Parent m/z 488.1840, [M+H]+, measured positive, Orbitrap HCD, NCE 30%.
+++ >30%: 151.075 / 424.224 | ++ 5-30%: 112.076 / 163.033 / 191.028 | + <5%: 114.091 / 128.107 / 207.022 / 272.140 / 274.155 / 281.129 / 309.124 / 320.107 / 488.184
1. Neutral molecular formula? C24H29N3O6S
2. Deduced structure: COc1cc(CS(=O)(=O)c2nc3ccccc3n2CC(=O)N2CC(C)OC(C)C2)cc(OC)c1
